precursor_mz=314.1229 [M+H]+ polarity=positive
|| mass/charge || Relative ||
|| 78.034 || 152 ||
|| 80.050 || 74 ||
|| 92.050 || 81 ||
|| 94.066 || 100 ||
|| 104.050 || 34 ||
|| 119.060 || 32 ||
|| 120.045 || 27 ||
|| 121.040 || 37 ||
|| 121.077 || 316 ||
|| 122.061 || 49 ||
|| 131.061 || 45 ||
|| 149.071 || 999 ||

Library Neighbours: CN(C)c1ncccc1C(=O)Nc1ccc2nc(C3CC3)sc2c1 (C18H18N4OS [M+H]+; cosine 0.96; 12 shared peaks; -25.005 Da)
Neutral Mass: 313.1150
Candidate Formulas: C10H15F4N5O2 (-1.8 ppm), C13H14F3N5O (+1.8 ppm), C13H22F3NS2 (+3.3 ppm), C11H20FNO8 (-5.3 ppm), C9H21FN5O2PS (+5.9 ppm); 37 CHNOPSFCl formulas within 10 ppm
Formula: C13H14F3N5O
Fragments: 149.071 C8H9N2O+; 121.077 C7H9N2+; 121.040 C6H5N2O+; 119.060 C7H7N2+; 104.050 C7H6N+; 78.034 C5H4N+
Smiles: CN(C)c1ncccc1C(=O)Nc1cnn(CC(F)(F)F)c1
Instrument: Bruker timsTOF Pro 2
Collision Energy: 40 eV
Ccs: 173.8
